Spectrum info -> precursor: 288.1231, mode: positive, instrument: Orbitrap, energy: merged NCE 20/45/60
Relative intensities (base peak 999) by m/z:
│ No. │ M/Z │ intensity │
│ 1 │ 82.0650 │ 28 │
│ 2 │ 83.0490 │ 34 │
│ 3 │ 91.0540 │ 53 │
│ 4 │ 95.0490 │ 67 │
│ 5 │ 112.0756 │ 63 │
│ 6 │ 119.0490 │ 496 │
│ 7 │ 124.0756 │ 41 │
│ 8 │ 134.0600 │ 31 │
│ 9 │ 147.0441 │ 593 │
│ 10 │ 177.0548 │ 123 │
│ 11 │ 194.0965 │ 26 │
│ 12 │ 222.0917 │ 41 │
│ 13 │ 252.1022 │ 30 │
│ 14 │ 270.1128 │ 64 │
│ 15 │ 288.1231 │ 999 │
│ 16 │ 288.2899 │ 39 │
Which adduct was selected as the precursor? [M+H]+
Neutral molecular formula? C16H17NO4
MS2 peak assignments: 270.1128 C16H16NO3+; 222.0917 C15H12NO+; 177.0548 C10H9O3+; 147.0441 C9H7O2+; 119.0490 C8H7O+; 112.0756 C6H10NO+; 95.0490 C6H7O+; 91.0540 C7H7+
In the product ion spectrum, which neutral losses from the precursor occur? H2O (water) to 270.1128
Ontology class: Alkaloids and derivatives > Amaryllidaceae alkaloids > Lycorine-type amaryllidaceae alkaloids
SMILES: OC1C=C2CCN3Cc4cc5c(cc4C(C1O)C23)OCO5
Name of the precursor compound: lycorine
Has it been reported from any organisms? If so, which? Crinum asiaticum, Sternbergia lutea, Pancratium maritimum, Hippeastrum puniceum and others
